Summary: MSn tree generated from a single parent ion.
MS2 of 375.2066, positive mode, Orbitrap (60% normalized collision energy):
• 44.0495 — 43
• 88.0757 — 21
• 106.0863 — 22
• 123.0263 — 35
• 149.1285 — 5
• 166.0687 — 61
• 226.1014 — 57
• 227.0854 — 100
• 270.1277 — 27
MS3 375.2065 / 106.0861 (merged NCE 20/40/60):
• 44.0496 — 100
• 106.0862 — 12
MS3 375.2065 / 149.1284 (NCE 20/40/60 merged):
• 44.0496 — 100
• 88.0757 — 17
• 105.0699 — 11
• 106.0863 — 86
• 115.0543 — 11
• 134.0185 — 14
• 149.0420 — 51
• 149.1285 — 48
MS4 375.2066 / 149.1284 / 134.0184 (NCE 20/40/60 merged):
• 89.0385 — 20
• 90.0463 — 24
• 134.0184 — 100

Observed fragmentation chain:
C16H31N4O4S+, minus C12H19N3O2S gives C4H12NO2+
C16H31N4O4S+, minus C10H14N2O2S gives C6H17N2O2+
1. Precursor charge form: [M+H]+
2. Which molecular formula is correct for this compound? C16H30N4O4S
3. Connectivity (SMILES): NCCOCCOCCNC(=O)CCCCC1SCC2NC(=O)NC21
